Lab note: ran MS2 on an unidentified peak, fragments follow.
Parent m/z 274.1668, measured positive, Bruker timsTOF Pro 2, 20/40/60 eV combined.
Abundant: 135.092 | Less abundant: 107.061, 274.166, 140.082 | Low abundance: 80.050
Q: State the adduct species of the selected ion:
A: [M+H]+
Q: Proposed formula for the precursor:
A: C14H20N5O+
Q: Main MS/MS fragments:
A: 140.082 C6H10N3O+; 135.092 C8H11N2+; 107.061 C6H7N2+
Q: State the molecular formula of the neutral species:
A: C14H19N5O
Q: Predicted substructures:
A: methoxy, pyrazole, pyrimidine
Q: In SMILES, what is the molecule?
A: COc1nc(C)cc(NCc2cnn3c2CCCC3)n1
